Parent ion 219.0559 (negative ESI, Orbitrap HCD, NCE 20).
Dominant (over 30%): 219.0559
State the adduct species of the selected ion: [M-H]-
Candidate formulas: C14H8N2O (-2.2 ppm), C6H10ClFN6 (-3.5 ppm), C8H13ClF4 (-4.6 ppm); 6 CHNOPSFCl formulas within 5 ppm
Molecular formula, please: C14H8N2O
